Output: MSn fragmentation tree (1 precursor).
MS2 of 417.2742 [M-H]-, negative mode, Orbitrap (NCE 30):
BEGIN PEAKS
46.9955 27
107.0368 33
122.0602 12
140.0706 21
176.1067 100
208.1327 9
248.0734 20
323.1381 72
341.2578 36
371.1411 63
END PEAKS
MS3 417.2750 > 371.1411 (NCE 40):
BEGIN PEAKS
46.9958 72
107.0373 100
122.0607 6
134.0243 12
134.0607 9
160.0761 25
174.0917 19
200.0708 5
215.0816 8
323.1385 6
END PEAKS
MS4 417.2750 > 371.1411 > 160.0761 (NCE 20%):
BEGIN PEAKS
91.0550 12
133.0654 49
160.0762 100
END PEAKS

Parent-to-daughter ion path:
C24H37N2O4- -(CH18O)-> C23H19N2O3- -(C13H9NO2)-> C10H10NO-
Question: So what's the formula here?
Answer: C24H38N2O4
Question: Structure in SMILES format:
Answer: CC(C)CC(NC(=O)c1ccc(C(C)(C)C)cc1)C(=O)NC(CC(C)C)C(=O)OC
